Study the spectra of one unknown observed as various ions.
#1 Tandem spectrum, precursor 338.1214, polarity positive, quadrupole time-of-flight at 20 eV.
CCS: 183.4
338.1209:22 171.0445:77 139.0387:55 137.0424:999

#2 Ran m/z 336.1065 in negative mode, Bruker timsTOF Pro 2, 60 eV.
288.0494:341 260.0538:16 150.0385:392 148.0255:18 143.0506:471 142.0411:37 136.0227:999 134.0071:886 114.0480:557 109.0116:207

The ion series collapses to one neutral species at 337.1141 from 338.1214 as [M+H]+, 337.1138 from 336.1065 as [M-H]-.
Q: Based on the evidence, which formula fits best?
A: C20H19NO2S
Q: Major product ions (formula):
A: from the [M+H]+ precursor, 171.0445 C11H7O2+, 137.0424 C8H9S+
Q: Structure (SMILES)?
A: CSc1ccc(CN(C)C(=O)c2cc3ccccc3cc2O)cc1
